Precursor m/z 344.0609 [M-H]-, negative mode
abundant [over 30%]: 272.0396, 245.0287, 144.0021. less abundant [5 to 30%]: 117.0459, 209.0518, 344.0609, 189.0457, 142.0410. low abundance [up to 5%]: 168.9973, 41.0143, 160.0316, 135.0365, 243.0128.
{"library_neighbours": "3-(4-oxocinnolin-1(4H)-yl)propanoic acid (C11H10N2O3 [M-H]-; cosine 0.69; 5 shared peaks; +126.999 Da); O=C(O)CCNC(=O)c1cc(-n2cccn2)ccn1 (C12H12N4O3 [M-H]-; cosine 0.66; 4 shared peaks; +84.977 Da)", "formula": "C17H13ClFN3O2", "fragments": "272.0396 C14H8ClFN3-, 144.0021 C6H4ClFN-, 142.0410 C8H4N3-", "smiles": "CCOC(=O)c1nc(Nc2ccc(F)c(Cl)c2)c2ccccc2n1", "instrument": "Orbitrap ID-X, MSn scans merged into one pseudo-MS2", "collision_energy": "stepped or merged NCE 20/40/45/60"}
